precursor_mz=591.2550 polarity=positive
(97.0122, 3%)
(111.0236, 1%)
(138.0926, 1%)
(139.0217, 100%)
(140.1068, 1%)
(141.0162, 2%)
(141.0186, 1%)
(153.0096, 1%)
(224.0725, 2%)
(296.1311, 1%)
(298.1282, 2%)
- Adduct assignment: [2M+H]+
- What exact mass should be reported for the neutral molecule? 295.1242
- Anyone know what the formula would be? C15H21NO3S
- Assign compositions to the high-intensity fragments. 139.0217 C7H7OS+
- What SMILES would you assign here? CCc1ccsc1C(=O)N1CCCC(CCC(=O)O)C1
- Name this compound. 3-[1-(3-ethylthiophene-2-carbonyl)piperidin-3-yl]propanoic acid
- Which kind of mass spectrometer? Bruker timsTOF Pro 2
- CE: 60 eV
- CCS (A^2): 226.6
